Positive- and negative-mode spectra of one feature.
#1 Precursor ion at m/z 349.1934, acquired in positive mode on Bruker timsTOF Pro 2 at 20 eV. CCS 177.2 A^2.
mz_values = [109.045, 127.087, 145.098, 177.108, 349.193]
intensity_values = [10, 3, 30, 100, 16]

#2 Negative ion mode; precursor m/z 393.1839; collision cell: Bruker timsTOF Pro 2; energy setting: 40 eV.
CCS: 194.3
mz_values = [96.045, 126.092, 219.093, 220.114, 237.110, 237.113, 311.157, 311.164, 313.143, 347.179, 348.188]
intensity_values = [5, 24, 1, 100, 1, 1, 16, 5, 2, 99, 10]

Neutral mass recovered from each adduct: 348.1861 from 349.1934 as [M+H]+; 348.1857 from 393.1839 as [M+HCOO]-.
1. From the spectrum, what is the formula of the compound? C19H25FN2O3
2. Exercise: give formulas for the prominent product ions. from the [M+H]+ precursor, 177.108 C12H14F+, 145.098 C6H13N2O2+, 127.087 C6H11N2O+, 109.045 C7H6F+
3. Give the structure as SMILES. NC(=O)C1(O)CCN(C(=O)C2(c3ccc(F)cc3)CCCCC2)CC1
